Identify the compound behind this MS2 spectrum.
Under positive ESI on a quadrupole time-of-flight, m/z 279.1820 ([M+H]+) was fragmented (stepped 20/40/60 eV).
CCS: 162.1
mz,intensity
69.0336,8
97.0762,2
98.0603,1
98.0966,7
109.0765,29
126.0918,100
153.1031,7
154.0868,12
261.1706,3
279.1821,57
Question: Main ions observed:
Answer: 154.0868 C8H12NO2+; 126.0918 C7H12NO+; 109.0765 C6H9N2+
Question: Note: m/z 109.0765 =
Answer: C6H9N2+
Question: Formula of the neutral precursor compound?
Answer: C14H22N4O2
Question: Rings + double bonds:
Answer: 6
Question: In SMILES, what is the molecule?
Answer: C1(=O)CCCN1C(CC)C(=O)NCCc1nccn1C
